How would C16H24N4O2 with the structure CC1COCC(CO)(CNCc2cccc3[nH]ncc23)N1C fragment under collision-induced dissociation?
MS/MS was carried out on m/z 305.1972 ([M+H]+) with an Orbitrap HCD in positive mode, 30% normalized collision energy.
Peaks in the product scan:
72.080 : 5.8 = C4H10N+; 86.096 : 18.9 = C5H12N+; 102.091 : 22.7 = C5H12NO+; 128.107 : 15.7 = C7H14NO+; 131.060 : 6.1 = C8H7N2+; 140.107 : 3.0 = C8H14NO+; 158.118 : 100.0 = C8H16NO2+; 305.199 : 2.9 = C16H25N4O2+
